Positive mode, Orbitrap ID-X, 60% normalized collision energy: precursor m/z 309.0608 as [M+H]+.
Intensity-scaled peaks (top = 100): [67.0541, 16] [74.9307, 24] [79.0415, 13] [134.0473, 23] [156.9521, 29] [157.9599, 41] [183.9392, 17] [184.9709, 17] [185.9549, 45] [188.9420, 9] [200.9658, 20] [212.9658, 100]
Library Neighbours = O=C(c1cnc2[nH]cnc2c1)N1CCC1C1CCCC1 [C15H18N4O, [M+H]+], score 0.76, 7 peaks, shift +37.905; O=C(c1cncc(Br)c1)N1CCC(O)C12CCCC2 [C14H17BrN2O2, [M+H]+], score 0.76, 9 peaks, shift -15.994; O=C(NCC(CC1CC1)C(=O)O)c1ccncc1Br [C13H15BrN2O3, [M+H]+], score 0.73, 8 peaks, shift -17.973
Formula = C14H17BrN2O
Smiles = O=C(NCCC1=CCCCC1)c1cncc(Br)c1
